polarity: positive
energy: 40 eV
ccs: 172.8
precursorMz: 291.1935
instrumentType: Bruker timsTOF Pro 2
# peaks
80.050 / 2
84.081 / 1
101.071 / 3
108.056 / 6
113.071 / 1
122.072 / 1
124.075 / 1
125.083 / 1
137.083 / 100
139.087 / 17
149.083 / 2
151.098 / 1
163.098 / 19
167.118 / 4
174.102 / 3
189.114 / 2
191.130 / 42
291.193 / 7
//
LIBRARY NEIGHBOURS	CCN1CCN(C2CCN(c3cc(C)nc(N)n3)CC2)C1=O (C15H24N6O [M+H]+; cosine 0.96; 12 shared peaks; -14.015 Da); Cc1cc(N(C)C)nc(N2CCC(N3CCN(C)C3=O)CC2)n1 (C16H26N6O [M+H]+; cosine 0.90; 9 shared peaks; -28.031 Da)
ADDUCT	[M+H]+
NEUTRAL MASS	290.1855
CANDIDATE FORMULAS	C11H23FN6O2 (-1.5 ppm), C14H22N6O (+2.5 ppm), C12H27N4O2P (-3.2 ppm), C19H24F2 (+5.6 ppm), C18H26O3 (-6.8 ppm); 13 CHNOPSFCl formulas within 10 ppm
FORMULA	C14H22N6O
NAME	1-[1-(2-amino-6-methylpyrimidin-4-yl)piperidin-4-yl]-3-methylimidazolidin-2-one
SMILES	Cc1cc(N2CCC(N3CCN(C)C3=O)CC2)nc(N)n1
